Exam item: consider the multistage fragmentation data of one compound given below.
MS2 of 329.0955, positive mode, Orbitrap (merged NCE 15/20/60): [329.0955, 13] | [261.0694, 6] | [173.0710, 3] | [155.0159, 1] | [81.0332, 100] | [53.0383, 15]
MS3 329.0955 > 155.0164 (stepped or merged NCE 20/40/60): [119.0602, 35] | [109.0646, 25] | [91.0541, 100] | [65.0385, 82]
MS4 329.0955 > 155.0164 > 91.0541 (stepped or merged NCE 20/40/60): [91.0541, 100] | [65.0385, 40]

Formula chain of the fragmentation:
C17H17N2O3S+ -(C10H10N2O)-> C7H7O2S+ -(O2S)-> C7H7+
Q: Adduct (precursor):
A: [M+H]+
Q: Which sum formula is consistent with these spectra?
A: C17H16N2O3S
Q: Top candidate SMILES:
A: Cc1ccc(S(=O)(=O)N(Cc2ccco2)c2ccccn2)cc1
